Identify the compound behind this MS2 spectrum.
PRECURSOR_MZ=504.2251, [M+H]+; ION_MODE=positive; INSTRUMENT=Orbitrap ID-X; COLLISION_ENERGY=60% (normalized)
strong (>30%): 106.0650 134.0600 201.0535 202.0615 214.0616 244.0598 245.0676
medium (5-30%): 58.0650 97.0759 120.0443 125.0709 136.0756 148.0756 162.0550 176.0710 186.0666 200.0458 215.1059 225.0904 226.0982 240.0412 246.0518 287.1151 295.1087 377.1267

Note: [M+H]+ assumed; M = 504.2251 - 1.0073 = 503.2178 Da.
Filtering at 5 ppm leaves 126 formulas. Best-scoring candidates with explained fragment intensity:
C22H32F3N5O3S +0.1 ppm, 100%
C24H30FN5O6 -0.4 ppm, 100%
C25H34N3O6P -1.4 ppm, 100%
C27H29N5O5 +1.9 ppm, 100%
Fragment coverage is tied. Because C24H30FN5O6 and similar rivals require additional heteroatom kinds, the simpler C27H29N5O5 is chosen (+1.9 ppm; RDBE 16).
Candidate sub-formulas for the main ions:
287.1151 C14H15N4O3+, loss of C13H15NO2
202.0615 C10H8N3O2+, loss of C17H22N2O3
200.0458 C10H6N3O2+, loss of C17H24N2O3
176.0710 C10H10NO2+, loss of C17H20N4O3
162.0550 C9H8NO2+, loss of C18H22N4O3
136.0756 C8H10NO+, loss of C19H20N4O4
134.0600 C8H8NO+, loss of C19H22N4O4
120.0443 C7H6NO+, loss of C20H24N4O4
106.0650 C7H8N+, loss of C20H22N4O5
Fragment-to-structure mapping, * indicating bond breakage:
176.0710 *CC(=O)Nc1ccc(C(C)=O)cc1
162.0550 *C(=O)Nc1ccc(C(C)=O)cc1
136.0756 *Nc1ccc(C(C)=O)cc1
134.0600 *Nc1ccc(C(C)=O)cc1
Formula C27H29N5O5 - structure CCCn1c(=O)c2[nH]c(-c3ccc(OCC(=O)Nc4ccc(C(C)=O)cc4)cc3)nc2n(CCC)c1=O.
Chemical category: Organic oxygen compounds > Organooxygen compounds > Carbonyl compounds
